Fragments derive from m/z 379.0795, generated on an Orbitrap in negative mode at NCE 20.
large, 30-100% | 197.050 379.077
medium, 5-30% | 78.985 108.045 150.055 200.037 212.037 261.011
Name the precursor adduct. [M-H]-. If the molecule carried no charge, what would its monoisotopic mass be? 380.0864. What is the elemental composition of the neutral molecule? C17H20N2O4S2. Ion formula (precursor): C17H19N2O4S2-. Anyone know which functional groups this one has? aniline nitrogen; sulfonamide; benzene ring. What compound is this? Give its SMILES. Cc1ccc(S(=O)(=O)N2CCc3ccccc32)c(C)c1NS(C)(=O)=O.
